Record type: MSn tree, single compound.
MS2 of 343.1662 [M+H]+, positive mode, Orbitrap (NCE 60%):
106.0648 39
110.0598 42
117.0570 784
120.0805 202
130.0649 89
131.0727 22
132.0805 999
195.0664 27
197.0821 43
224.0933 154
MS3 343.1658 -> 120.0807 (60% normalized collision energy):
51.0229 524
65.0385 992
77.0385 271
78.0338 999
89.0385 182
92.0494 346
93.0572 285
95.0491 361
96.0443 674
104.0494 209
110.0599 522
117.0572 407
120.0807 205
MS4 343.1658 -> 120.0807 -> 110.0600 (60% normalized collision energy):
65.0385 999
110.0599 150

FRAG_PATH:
C20H19N6+ -(C12H9N5)-> C8H10N+
Question: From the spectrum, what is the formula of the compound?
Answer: C20H18N6
Question: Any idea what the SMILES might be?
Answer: c1ccc(-n2ncc3c(N4CCC(c5ccccn5)C4)ncnc32)cc1
